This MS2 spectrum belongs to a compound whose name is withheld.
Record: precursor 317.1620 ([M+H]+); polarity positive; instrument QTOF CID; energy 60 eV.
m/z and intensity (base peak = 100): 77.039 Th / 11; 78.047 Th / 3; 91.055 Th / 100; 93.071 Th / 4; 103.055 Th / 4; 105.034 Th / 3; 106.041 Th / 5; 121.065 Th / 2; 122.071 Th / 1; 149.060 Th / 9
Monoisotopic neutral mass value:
316.1535
Any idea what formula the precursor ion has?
C16H21N4O3+
What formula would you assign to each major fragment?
149.060 C9H9O2+; 106.041 C5H4N3+; 93.071 C7H9+; 91.055 C7H7+; 77.039 C6H5+
What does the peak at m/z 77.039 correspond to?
C6H5+
Anyone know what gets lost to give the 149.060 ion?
C7H12N4O
Marker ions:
105.034 = benzoyl; 77.039 = phenyl
What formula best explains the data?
C16H20N4O3
Anyone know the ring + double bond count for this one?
9
Substructures:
amide; methoxy; benzene ring
What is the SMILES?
c1(C2OCCC2CNC(=O)c2cccc(OC)c2C)ncn[nH]1
What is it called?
3-methoxy-2-methyl-N-{[(2S,3S)-2-(1H-1,2,4-triazol-5-yl)oxolan-3-yl]methyl}benzamide
